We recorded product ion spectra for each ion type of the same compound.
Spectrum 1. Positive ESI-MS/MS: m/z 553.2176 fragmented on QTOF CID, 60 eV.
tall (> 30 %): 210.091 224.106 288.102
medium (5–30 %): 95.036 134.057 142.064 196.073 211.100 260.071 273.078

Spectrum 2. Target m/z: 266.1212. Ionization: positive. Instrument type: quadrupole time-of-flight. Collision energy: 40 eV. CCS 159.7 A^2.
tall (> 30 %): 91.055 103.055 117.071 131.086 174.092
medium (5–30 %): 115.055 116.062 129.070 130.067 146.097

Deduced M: 265.1142 from 553.2176 as [2M+Na]+, 265.1139 from 266.1212 as [M+H]+.
1. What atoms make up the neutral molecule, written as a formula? C14H19NO2S
2. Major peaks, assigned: from the [2M+Na]+ precursor, 260.071 C12H15NNaO2S+; 224.106 C13H15NNaO+; 196.073 C11H11NNaO+; 142.064 C8H9NNa+; 134.057 C6H9NNaO+
3. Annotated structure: CS(=O)CCNC(=O)C1(c2ccccc2)CCC1
